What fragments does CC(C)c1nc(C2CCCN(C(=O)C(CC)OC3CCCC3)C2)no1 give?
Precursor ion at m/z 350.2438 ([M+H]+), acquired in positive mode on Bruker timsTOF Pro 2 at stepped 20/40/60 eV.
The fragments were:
196.1453, 100 / 282.1821, 91 / 126.1031, 91 / 350.2445, 23 / 109.0763, 12 / 222.1243, 10 / 264.1711, 7 / 236.1763, 5 / 127.0869, 4 / 167.1187, 4 / 152.0825, 3 / 84.0808, 3
